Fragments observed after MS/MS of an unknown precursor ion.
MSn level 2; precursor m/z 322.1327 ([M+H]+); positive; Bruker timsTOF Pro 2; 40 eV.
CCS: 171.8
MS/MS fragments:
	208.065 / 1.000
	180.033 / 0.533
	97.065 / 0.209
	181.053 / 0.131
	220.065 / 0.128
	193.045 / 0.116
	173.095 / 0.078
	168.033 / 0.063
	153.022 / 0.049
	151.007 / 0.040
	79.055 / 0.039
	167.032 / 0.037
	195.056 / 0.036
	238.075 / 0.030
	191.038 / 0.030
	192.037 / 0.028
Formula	C16H20ClN3O2
Smiles	Cc1c(Cl)cnc(N2CC(C)OC3(CCCOC3)C2)c1C#N
